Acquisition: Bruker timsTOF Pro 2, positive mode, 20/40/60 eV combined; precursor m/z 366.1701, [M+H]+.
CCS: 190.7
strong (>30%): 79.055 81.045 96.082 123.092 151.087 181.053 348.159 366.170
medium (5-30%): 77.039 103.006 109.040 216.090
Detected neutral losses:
H2O (water) to 348.159
State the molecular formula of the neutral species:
C17H24ClN5O2
Proposed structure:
CC(C)n1ccc(CC(=O)NC2CC(Cn3cc(Cl)cn3)CC2O)n1
